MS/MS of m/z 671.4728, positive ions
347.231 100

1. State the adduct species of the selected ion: [2M+Na]+
2. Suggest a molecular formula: C18H32N2O3
3. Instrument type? Bruker timsTOF Pro 2
4. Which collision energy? 40 eV
5. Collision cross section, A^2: 270.4
